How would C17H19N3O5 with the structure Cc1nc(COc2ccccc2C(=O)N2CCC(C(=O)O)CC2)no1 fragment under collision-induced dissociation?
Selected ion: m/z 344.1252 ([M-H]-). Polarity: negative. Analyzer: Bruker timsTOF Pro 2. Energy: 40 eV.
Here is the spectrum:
M/Z	204.0785	204.1039	209.0120	230.0842
I	0.177	1.000	0.023	0.260
ion	C10H10N3O2-	C12H14NO2-	-	C13H12NO3-
CCS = 190.0
